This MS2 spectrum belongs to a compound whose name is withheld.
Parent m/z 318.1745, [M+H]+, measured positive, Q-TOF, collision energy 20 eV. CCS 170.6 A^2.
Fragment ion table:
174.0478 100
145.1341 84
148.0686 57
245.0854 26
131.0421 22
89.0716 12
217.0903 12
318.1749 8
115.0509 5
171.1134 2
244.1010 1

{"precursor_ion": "C13H22F2N5O2+", "formula": "C13H21F2N5O2", "rdbe": "5", "smiles": "CC(NC(=O)NCc1nccn1C(F)F)C(=O)NC(C)(C)C", "name": "N-tert-butyl-2-[({[1-(difluoromethyl)-1H-imidazol-2-yl]methyl}carbamoyl)amino]propanamide"}
